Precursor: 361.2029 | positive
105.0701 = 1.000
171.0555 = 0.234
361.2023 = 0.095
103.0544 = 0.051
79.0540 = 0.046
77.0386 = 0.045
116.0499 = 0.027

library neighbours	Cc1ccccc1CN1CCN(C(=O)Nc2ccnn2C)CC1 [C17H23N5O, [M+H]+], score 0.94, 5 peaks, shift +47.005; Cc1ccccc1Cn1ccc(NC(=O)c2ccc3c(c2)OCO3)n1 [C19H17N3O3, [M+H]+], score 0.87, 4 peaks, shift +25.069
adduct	[M+H]+
candidate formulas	C19H33FOS2 (-0.2 ppm), C16H29ClF4N2 (+0.2 ppm), C22H24N4O (+1.7 ppm), C11H26F2N6O5 (+6.5 ppm); 50 CHNOPSFCl formulas within 10 ppm
formula	C22H24N4O
groups	amide, tertiary amine, benzene ring, piperazine, imidazole
smiles	c1ccc(-n2cncc2C(=O)N2CCN(Cc3ccccc3C)CC2)cc1
instrument	Bruker timsTOF Pro 2
collision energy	40 eV
ccs	192.3
